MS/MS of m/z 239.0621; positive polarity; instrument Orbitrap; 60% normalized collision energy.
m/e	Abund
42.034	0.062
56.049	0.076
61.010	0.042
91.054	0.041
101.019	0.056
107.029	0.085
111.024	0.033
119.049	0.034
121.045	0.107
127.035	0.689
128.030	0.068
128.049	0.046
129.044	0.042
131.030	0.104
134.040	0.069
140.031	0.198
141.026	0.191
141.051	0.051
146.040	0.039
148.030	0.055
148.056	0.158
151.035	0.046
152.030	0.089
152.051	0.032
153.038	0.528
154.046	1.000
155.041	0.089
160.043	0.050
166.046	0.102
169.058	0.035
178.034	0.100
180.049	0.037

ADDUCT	[M+H]+
CANDIDATE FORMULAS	C16H11Cl (-0.4 ppm), C6H9ClF2N6 (+1.2 ppm), C8H15ClN2O2S (+2.3 ppm), C11H8F2N2O2 (-2.4 ppm), C12H12FO2P (-4.5 ppm); 8 CHNOPSFCl formulas within 5 ppm
FORMULA	C11H8F2N2O2
FRAGMENTS	180.049 C9H6F2N2+, 178.034 C9H4F2N2+, 160.043 C9H5FN2+
SMILES	Cc1c(C(=O)O)cnn1-c1ccc(F)cc1F
